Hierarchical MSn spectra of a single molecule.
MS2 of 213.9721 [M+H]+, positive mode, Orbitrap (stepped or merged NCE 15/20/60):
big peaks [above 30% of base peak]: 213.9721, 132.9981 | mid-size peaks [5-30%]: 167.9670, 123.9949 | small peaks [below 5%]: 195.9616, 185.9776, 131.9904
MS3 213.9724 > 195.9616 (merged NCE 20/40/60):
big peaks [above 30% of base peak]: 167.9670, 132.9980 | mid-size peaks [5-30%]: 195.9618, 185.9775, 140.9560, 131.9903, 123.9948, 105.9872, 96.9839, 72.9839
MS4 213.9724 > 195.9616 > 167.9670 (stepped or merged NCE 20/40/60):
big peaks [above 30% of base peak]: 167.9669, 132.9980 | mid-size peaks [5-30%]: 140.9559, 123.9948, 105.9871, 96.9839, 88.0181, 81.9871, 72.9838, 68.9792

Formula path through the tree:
C8H5ClNO2S+ -(H2O)-> C8H3ClNOS+ -(CO)-> C7H3ClNS+
1. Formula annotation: C8H4ClNO2S
2. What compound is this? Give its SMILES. O=C(O)c1csc2cc(Cl)cnc12
